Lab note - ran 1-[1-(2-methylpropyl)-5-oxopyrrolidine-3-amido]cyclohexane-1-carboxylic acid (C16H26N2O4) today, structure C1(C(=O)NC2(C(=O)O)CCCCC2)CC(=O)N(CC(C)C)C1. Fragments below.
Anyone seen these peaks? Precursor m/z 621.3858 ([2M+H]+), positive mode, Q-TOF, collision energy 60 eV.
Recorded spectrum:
# Abundant [over 30%]
86.097, 98.097, 265.191, 311.197
# Less abundant [5 to 30%]
140.109, 144.103, 180.101, 186.112
Collision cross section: 250.1
